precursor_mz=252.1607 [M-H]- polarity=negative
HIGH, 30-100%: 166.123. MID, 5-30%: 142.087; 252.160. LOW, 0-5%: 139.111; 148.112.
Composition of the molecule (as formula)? C14H23NO3
Assign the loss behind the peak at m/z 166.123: C4H6O2
Determine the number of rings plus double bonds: 4
Notes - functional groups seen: carboxylic acid; amide
Molecular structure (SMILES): CC(CN(C(=O)C1CCCCC1)C1CC1)C(=O)O
Instrument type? Bruker timsTOF Pro 2
CE: stepped 20/40/60 eV
Collision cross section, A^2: 165.2
